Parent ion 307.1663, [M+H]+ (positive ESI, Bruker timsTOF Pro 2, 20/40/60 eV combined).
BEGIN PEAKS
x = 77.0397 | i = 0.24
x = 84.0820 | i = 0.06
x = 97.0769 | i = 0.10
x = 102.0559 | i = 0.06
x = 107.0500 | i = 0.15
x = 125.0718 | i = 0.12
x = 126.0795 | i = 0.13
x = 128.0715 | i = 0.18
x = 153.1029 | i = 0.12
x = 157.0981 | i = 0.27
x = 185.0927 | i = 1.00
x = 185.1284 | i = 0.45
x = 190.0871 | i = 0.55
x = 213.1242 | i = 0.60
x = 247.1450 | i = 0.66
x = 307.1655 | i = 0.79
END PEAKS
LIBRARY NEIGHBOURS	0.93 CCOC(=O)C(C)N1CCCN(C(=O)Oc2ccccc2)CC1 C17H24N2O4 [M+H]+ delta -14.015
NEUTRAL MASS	306.1580
FORMULA	C16H22N2O4
FRAGMENTS	247.1450 C14H19N2O2+, 213.1242 C10H17N2O3+, 190.0871 C11H12NO2+, 185.1284 C9H17N2O2+, 185.0927 C8H13N2O3+
GROUPS	ester; methoxy; tertiary amine; carbamate; benzene ring
SMILES	C(C)(C(=O)OC)N1CCCN(C(=O)Oc2ccccc2)CC1
